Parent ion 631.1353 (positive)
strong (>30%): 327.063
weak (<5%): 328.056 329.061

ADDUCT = [2M+Na]+
FORMULA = C14H13ClN4O2
INSTRUMENT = Bruker timsTOF Pro 2
COLLISION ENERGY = 20 eV
CCS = 234.7
